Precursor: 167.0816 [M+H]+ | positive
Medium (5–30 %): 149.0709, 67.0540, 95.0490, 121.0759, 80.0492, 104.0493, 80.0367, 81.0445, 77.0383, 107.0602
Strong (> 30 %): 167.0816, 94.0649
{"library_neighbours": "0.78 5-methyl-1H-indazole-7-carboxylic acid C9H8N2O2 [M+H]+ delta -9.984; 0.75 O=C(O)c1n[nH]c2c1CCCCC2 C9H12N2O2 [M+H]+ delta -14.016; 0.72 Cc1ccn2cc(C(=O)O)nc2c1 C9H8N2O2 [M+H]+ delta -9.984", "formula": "C8H10N2O2", "fragments": "149.0709 C8H9N2O+; 121.0759 C7H9N2+; 104.0493 C7H6N+", "groups": "carboxylic acid, imidazole", "smiles": "c1nc(C(=O)O)c2n1CCCC2", "instrument": "Orbitrap ID-X", "collision_energy": "NCE 60%"}
